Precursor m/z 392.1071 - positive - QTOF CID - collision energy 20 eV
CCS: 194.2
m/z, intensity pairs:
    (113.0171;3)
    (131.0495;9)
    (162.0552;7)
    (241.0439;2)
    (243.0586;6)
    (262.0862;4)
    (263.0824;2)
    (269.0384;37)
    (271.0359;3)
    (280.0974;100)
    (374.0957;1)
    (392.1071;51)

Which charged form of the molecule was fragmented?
[M+H]+
Enter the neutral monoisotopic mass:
391.0991
Based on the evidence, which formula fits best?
C21H17N3O3S
Annotated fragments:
280.0974 C17H14NO3+; 269.0384 C14H9N2O2S+; 262.0862 C17H12NO2+; 243.0586 C13H11N2OS+; 162.0552 C9H8NO2+; 131.0495 C9H7O+
Which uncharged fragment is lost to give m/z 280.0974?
C4H4N2S
Structural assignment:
Cc1ccc(NC(=O)c2oc3ccccc3c2CSc2ncccn2)c(O)c1
